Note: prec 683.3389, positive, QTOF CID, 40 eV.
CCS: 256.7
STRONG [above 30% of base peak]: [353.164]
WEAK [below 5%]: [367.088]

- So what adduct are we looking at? [2M+Na]+
- Write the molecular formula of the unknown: C19H23FN2O2
